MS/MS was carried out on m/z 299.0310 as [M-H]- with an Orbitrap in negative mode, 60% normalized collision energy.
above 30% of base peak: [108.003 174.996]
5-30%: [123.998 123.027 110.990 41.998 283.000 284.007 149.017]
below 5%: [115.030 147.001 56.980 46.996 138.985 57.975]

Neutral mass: 300.0391. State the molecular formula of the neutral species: C15H12N2OS2. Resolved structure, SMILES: CSc1cccc(C(=O)Nc2ccc3scnc3c2)c1.
